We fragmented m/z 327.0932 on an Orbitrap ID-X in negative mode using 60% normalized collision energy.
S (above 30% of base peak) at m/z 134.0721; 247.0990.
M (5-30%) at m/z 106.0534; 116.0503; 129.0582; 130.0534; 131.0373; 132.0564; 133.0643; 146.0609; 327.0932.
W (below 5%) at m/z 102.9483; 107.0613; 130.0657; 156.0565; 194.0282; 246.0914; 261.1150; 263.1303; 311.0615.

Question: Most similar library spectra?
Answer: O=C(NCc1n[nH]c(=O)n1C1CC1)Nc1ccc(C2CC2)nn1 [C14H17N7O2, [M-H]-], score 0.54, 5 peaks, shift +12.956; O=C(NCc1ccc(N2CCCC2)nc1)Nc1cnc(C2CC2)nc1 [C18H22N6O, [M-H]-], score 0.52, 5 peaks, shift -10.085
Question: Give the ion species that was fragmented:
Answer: [M-H]-
Question: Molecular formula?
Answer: C16H16N4O2S
Question: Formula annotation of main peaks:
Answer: 134.0721 C7H8N3-, 132.0564 C7H6N3-, 106.0534 C6H6N2-
Question: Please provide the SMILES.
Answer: Cn1ccc2cccc(S(=O)(=O)Nc3cnc(C4CC4)nc3)c21
